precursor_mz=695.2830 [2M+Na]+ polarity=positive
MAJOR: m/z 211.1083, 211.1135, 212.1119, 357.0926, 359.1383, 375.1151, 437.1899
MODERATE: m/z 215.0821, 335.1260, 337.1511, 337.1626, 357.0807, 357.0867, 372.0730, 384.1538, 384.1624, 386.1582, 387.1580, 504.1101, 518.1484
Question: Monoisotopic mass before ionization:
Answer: 336.1474
Question: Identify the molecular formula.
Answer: C20H20N2O3
Question: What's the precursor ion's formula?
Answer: C40H40N4NaO6+
Question: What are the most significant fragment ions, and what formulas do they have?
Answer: 215.0821 C12H11N2O2+, 211.1135 C15H15O+
Question: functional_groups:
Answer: amide, benzene ring
Question: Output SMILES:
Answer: CCOc1ccc(C(NC(=O)c2ocnc2C)c2ccccc2)cc1
Question: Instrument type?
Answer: Bruker timsTOF Pro 2
Question: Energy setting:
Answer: 20 eV
Question: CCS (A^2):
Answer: 262.2
